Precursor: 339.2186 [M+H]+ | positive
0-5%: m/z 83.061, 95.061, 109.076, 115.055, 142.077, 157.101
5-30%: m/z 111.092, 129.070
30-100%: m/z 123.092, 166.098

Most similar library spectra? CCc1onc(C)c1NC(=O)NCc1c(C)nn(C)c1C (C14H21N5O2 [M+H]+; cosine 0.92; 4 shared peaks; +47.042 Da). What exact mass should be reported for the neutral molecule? 338.2107. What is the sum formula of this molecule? C20H26N4O. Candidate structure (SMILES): c1(CC)nn(C)cc1CNC(=O)NCC1CC12CCc1ccccc12. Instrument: Bruker timsTOF Pro 2. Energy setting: 40 eV. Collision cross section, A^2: 176.3.
